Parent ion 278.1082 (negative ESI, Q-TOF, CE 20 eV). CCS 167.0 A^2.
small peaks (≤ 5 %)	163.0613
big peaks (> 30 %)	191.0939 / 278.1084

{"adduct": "[M-H]-", "neutral_mass": "279.1154", "formula": "C12H17N5OS", "groups": "pyrazole", "smiles": "N(c1nc(CC)ns1)C1CCOC1c1cnn(C)c1"}
